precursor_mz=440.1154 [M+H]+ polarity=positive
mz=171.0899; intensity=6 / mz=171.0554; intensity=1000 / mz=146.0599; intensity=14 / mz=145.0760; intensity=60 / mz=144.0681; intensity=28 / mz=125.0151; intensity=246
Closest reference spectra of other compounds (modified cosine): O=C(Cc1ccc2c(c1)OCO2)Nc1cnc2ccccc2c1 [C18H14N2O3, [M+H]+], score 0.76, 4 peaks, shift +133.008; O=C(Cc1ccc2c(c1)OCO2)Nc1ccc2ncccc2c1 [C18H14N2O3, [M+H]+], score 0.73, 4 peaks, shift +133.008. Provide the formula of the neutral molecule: C26H18ClN3O2. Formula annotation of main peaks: 171.0554 C10H7N2O+; 145.0760 C9H9N2+; 125.0151 C7H6Cl+. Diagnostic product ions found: 125.0151 = chlorobenzyl. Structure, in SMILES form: O=C(Nc1ccc2ncccc2c1)C(=O)c1cn(Cc2ccc(Cl)cc2)c2ccccc12. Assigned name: Entasobulin. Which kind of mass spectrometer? Orbitrap ID-X. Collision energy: 60% (normalized).
